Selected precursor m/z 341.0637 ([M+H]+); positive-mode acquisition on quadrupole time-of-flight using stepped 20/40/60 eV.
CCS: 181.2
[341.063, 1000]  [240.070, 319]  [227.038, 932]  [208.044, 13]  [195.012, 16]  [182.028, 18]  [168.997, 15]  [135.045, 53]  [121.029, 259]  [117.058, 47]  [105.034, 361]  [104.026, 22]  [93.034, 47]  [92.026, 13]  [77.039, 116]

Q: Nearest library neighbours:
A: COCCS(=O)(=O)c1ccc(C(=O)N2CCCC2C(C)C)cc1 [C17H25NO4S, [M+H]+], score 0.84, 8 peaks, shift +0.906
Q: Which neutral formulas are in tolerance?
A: C7H13F5N6S2 (+0.3 ppm), C14H16N2O4S2 (+3.7 ppm), C15H9FN6OS (+6.4 ppm), C14H9ClN8O (-6.9 ppm), C16H17ClO4S (+8.3 ppm); 118 CHNOPSFCl formulas within 10 ppm
Q: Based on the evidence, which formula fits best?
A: C14H16N2O4S2
Q: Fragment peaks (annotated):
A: 240.070 C11H14NO3S+, 227.038 C10H11O4S+, 105.034 C7H5O+
Q: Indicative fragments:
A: 105.034 = benzoyl, 77.039 = phenyl
Q: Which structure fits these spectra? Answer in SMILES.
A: COCCS(=O)(=O)c1ccc(C(=O)N(C)c2nccs2)cc1
